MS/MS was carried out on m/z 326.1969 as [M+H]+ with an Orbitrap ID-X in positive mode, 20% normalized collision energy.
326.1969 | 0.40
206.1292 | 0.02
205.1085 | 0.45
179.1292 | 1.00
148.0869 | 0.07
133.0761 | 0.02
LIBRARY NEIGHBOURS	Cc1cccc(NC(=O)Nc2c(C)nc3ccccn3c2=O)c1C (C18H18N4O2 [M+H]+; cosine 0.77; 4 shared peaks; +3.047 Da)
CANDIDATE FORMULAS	C10H27N7O3S (0.0 ppm), C18H23N5O (-2.0 ppm), C17H27NO5 (+2.2 ppm), C15H29F2NO2S (+2.8 ppm), C15H32FNOS2 (-4.0 ppm); 10 CHNOPSFCl formulas within 5 ppm
FORMULA	C18H23N5O
FRAGMENTS	205.1085 C10H13N4O+; 179.1292 C9H15N4+; 148.0869 C8H10N3+
GROUPS	urea, benzene ring, pyrrolidine, pyrimidine
SMILES	c1cc(N2CCCC2)nc(CNC(=O)Nc2ccc(C)cc2C)n1
